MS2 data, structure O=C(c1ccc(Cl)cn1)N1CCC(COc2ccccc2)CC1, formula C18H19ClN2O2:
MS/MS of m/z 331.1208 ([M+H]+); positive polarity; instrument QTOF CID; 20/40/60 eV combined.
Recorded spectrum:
# mz intensity
1 76.0188 8
2 81.0706 2
3 111.9954 100
4 130.0059 3
5 139.9903 30
6 169.0169 6
7 237.0794 25
8 331.1214 63
